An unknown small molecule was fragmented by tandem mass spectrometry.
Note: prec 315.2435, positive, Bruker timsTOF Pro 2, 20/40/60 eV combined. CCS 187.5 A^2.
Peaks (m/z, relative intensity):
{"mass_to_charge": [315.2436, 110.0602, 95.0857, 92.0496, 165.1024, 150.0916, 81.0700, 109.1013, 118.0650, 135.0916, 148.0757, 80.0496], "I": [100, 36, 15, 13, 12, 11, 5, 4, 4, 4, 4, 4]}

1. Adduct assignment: [M+H]+
2. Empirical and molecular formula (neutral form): C20H30N2O
3. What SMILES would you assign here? c1cncc(C2OCCC2NC2CCC3(CCCCC3)CC2)c1
4. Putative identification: (2R,3S)-2-(pyridin-3-yl)-N-{spiro[5.5]undecan-3-yl}oxolan-3-amine
